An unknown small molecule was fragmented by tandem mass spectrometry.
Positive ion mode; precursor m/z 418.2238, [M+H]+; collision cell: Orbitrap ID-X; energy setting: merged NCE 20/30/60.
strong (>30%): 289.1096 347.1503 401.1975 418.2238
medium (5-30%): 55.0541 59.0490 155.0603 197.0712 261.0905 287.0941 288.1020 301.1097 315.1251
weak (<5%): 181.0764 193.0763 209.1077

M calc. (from [M+H]+): 418.2238 - 1.0073 = 417.2165 Da
The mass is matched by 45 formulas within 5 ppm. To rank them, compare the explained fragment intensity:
C24H27N5O2 +0.1 ppm, 100%
C18H34F3NO4S +1.1 ppm, 90%
C19H28ClN9 +2.2 ppm, 90%
C16H31N7O4S +1.7 ppm, 89%
C24H35NOS2 +1.2 ppm, 85%
Alternative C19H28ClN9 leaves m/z 59.0490 unexplained; C24H27N5O2 annotates it as C3H7O+.
Best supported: C24H27N5O2, mass error +0.1 ppm, RDBE 14.
Explained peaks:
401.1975 C24H25N4O2+, loss of ammonia (H3N)
347.1503 C20H19N4O2+, loss of C4H9N
315.1251 C19H15N4O+, loss of C5H13NO
301.1097 C18H13N4O+, loss of C6H15NO
289.1096 C17H13N4O+, loss of C7H15NO
287.0941 C17H11N4O+, loss of C7H17NO
155.0603 C10H7N2+, loss of C14H21N3O2
59.0490 C3H7O+, loss of C21H21N5O
55.0541 C4H7+, loss of C20H21N5O2
Everything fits COCCOc1ccc2c(c1)ncn2-c1ccc2cccc(N3CCC(N)CC3)c2n1, a C24H27N5O2 molecule.
